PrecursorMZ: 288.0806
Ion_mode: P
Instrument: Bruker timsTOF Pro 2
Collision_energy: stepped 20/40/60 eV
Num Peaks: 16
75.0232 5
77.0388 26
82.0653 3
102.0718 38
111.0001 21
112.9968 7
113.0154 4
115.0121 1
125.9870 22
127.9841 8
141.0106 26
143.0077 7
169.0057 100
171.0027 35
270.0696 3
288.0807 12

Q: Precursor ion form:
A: [M+H]+
Q: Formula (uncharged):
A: C13H15ClFNO3
Q: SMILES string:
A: N1(C(=O)c2ccc(Cl)c(OC)c2)CC(F)CC1CO
